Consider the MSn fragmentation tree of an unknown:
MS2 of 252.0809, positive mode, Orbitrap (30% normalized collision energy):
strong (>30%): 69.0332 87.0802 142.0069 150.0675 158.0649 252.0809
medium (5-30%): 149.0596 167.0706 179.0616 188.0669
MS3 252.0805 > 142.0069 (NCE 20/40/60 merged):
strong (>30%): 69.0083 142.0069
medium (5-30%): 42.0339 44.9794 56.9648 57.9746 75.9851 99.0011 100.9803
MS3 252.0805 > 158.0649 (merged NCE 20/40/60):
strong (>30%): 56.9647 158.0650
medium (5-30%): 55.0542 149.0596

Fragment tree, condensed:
C11H14N3O2S+ -(C7H10O)-> C4H4N3OS+
{"adduct": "[M+H-H2O]+", "formula": "C11H15N3O3S", "smiles": "Cc1nnc(NC(=O)C2CCCCC2C(=O)O)s1"}
